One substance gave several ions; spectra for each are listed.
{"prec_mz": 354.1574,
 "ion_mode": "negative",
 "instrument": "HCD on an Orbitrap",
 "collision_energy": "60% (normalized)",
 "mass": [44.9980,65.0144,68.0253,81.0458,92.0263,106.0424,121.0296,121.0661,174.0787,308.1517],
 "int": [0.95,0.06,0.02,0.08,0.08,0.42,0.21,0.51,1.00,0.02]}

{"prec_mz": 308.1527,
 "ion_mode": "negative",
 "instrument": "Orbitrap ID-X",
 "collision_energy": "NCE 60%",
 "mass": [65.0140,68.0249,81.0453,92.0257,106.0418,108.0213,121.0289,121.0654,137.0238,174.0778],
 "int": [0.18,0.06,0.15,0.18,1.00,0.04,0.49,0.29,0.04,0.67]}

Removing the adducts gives 309.1592 from 354.1574 as [M+HCOO]-; 309.1600 from 308.1527 as [M-H]-.
1. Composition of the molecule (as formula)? C17H19N5O
2. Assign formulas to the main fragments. from the [M-H]- precursor, 106.0418 C5H4N3-, 92.0257 C4H2N3-
3. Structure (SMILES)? COc1cccc(CCNc2cc(-n3ccnc3C)ncn2)c1
